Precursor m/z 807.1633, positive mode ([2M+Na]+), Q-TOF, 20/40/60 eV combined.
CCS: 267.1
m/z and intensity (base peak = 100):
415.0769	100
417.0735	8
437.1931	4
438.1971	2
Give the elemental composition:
C18H18ClFN4OS
